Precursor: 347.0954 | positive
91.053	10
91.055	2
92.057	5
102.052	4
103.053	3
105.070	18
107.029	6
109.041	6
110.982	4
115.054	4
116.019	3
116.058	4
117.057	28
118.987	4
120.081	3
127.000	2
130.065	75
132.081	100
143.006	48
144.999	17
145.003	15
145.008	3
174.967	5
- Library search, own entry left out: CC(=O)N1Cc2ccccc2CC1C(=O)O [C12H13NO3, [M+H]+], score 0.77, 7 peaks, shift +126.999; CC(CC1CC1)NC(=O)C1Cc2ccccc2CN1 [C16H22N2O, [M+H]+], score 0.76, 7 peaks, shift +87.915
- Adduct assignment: [M+H]+
- Which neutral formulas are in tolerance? C18H16ClFN2O2 (-0.9 ppm), C10H18Cl2F2N6O (-1.7 ppm), C16H12F6N2 (-6.8 ppm); 103 CHNOPSFCl formulas within 10 ppm
- MolecularFormula: C18H16ClFN2O2
- Major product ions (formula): 143.006 C7H5ClF+, 132.081 C9H10N+, 130.065 C9H8N+
- Any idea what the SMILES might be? NC(=O)C1Cc2ccccc2CN1C(=O)Cc1c(F)cccc1Cl
- Which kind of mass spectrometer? Bruker timsTOF Pro 2
- CE: 60 eV
- CCS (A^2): 250.7
